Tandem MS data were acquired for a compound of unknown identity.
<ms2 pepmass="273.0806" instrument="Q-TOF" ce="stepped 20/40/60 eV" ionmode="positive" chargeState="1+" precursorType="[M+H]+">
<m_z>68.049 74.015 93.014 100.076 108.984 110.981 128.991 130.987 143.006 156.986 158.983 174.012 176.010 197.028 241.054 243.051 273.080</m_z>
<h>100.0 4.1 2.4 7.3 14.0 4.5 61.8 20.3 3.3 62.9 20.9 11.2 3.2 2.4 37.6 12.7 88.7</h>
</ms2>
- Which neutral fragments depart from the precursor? CH4O (methanol) to 241.054
- Which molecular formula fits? C12H14ClFN2O2
- how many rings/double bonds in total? 6
- What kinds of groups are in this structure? amide; methoxy; secondary amine; benzene ring; pyrrolidine; aryl fluoride; aryl chloride
- What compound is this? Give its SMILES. COC1CNCC1NC(=O)c1ccc(Cl)c(F)c1
